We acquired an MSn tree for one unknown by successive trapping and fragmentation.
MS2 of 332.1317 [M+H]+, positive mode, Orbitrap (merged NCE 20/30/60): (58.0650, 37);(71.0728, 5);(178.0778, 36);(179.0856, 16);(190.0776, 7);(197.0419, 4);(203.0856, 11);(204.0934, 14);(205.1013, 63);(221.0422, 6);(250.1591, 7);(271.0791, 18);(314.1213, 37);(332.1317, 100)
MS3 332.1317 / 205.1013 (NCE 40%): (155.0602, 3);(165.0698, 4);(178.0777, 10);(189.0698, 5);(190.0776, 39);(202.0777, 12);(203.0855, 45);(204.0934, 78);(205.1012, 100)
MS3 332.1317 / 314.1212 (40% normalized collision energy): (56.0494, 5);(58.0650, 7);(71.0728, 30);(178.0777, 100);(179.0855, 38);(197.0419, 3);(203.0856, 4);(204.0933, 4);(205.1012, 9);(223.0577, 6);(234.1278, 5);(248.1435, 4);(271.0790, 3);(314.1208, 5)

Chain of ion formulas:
C18H22NO3S+, minus C2H9NO3S gives C16H13+
C18H22NO3S+, minus H2O gives C18H20NO2S+
- Molecular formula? C18H21NO3S
- Candidate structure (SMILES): CN(C)CCC1c2ccccc2C(O)c2ccccc2S1(=O)=O
